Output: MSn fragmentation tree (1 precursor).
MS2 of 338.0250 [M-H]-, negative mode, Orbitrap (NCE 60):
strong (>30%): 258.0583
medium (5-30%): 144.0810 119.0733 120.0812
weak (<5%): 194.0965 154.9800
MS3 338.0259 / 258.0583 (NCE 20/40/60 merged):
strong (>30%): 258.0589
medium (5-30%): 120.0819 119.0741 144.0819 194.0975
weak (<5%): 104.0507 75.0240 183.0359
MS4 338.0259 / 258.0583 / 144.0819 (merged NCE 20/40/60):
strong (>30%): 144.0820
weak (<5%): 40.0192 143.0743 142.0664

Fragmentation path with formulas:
C15H13ClNO4S-, minus CHClO2 gives C14H12NO2S-
- Neutral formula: C15H14ClNO4S
- Connectivity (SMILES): Cc1ccc(NS(=O)(=O)c2ccc(Cl)c(C(=O)O)c2)cc1C
